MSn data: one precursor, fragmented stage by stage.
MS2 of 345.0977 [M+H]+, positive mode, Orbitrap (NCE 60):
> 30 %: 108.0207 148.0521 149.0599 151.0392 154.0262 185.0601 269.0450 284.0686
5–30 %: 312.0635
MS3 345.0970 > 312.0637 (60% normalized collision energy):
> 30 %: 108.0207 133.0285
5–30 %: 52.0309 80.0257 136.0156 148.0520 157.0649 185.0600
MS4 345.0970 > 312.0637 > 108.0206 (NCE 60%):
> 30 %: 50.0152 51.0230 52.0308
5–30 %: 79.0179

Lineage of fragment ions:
C18H17O7+ -(CH5O)-> C17H12O6+ -(C11H8O4)-> C6H4O2+
Question: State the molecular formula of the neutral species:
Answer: C18H16O7
Question: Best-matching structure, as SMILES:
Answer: COc1ccc(-c2cc(=O)c3c(O)c(OC)c(OC)cc3o2)cc1O
Question: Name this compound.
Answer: Eupatorin
Question: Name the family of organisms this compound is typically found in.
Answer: Asteraceae
